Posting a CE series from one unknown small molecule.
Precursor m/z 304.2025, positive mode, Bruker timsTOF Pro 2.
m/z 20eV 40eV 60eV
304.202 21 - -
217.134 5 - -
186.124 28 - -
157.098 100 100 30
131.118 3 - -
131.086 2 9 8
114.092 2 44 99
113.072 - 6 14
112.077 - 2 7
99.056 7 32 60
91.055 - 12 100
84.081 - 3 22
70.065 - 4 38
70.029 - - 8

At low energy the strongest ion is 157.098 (C7H13N2O2+), but at high energy 91.055 (C7H7+) outgrows it.
1. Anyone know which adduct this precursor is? [M+H]+
2. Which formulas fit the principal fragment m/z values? 186.124 C8H16N3O2+; 157.098 C7H13N2O2+; 114.092 C6H12NO+; 113.072 C5H9N2O+; 99.056 C4H7N2O+; 91.055 C7H7+; 84.081 C5H10N+; 70.065 C4H8N+
3. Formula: C17H25N3O2
4. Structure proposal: CC1CN(C(=O)NCCN2CCOCC2)C1c1ccccc1
